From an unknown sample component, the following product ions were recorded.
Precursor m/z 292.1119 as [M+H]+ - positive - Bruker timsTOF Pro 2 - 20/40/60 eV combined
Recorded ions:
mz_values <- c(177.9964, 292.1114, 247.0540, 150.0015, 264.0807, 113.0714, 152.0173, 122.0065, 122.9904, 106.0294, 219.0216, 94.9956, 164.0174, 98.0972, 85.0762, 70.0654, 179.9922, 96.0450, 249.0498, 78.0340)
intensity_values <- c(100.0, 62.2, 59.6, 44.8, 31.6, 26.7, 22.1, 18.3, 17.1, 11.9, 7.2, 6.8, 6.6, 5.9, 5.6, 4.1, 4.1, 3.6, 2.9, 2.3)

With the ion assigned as [M+H]+, the free molecule has mass 292.1119 - 1.0073 = 291.1046.
Mass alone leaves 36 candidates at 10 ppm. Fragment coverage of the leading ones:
C8H16F3N3O5 +1.4 ppm, 68%
C14H17N3O2S +1.6 ppm, 96%
C9H18ClN7S +4.6 ppm, 90%
Best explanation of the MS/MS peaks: C14H17N3O2S (+1.6 ppm, RDBE 8).
Annotated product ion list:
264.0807 C12H14N3O2S+, loss of ethylene (C2H4)
247.0540 C12H11N2O2S+, loss of dimethylamine or ethylamine (C2H7N)
177.9964 C8H4NO2S+, loss of C6H14N2
150.0015 C7H4NOS+, loss of C7H14N2O
113.0714 C5H9N2O+, loss of C9H9NOS
These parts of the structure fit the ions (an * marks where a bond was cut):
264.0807 *C(CN(*)C(=O)c1nc2ccc(O)cc2s1)N(C)C
247.0540 *C1CCN(C(=O)c2nc3ccc(O)cc3s2)C1
177.9964 *C(=O)c1nc2ccc(O)cc2s1
150.0015 *c1nc2ccc(O)cc2s1
Note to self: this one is CN(C)C1CCN(C(=O)c2nc3ccc(O)cc3s2)C1, C14H17N3O2S.
